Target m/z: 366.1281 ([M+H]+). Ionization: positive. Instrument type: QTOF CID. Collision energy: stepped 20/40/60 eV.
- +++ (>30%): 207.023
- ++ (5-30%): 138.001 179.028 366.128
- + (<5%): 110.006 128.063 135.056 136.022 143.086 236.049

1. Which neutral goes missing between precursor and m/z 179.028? C12H13NO
2. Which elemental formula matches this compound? C20H19N3O2S
3. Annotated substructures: amide; benzene ring; thiophene; pyrimidine
4. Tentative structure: Cc1nc2sc(C(=O)N3CC=C(c4ccccc4)CC3)c(C)c2c(=O)[nH]1
5. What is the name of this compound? 2,5-dimethyl-6-(4-phenyl-1,2,3,6-tetrahydropyridine-1-carbonyl)-3H,4H-thieno[2,3-d]pyrimidin-4-one
